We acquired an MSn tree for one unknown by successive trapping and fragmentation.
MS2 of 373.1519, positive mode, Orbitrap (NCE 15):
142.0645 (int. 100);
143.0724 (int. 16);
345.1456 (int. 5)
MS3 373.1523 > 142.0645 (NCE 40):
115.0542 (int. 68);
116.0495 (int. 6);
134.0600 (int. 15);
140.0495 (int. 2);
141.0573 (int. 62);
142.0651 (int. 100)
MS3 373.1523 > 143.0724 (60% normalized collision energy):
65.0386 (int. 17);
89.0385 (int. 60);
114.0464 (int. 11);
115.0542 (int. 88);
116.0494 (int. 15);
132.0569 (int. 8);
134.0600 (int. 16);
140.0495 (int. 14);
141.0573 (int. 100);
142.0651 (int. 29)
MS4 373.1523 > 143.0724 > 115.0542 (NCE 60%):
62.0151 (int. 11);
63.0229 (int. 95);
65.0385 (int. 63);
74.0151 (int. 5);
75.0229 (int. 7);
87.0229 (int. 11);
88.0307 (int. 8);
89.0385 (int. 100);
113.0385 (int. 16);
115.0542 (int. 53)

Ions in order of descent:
C19H17N8O+ -(C9H9N7O)-> C10H8N+
C19H17N8O+ -(C9H8N7O)-> C10H9N+ -(CH2N)-> C9H7+
The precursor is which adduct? [M+H]+
MolecularFormula: C19H16N8O
What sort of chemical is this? Organoheterocyclic compounds > Quinolines and derivatives
Structure, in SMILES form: OCCn1cc(-c2cnc3nnn(Cc4ccc5ncccc5c4)c3n2)cn1
